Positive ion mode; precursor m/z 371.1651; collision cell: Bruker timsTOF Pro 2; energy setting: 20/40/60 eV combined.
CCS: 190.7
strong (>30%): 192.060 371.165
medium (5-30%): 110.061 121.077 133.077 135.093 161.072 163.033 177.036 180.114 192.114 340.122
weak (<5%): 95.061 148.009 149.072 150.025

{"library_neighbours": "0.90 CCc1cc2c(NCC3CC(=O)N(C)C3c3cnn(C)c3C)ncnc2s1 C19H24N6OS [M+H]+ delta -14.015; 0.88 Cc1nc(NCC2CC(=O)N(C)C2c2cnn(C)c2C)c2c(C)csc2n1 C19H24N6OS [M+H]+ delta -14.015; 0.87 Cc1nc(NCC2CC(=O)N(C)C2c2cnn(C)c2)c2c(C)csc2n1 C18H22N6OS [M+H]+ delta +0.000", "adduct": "[M+H]+", "neutral_mass": "370.1576", "formula": "C18H22N6OS", "precursor_ion": "C18H23N6OS+", "fragments": "192.114 C10H14N3O+; 192.060 C9H10N3S+; 180.114 C9H14N3O+", "smiles": "CCc1cc2c(NCC3CC(=O)N(C)C3c3cnn(C)c3)ncnc2s1"}
